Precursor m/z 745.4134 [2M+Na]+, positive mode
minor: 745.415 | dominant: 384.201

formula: C18H27N5O3
fragments: 384.201 C18H27N5NaO3+
instrument: Bruker timsTOF Pro 2
collision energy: 20 eV
ccs: 269.9
